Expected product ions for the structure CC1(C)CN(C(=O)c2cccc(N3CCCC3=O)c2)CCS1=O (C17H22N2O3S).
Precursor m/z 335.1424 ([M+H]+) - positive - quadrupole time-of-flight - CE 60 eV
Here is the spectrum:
+++ [over 30%]	160.077 [C10H10NO+]
++ [5 to 30%]	91.055 104.050 [C7H6N+] 115.055 [C9H7+] 117.058 [C8H7N+] 117.071 [C9H9+] 118.066 [C8H8N+] 130.067 [C6H12NS+] 131.073 [C9H9N+] 132.045 [C8H6NO+] 132.082 [C9H10N+] 188.072 [C11H10NO2+]
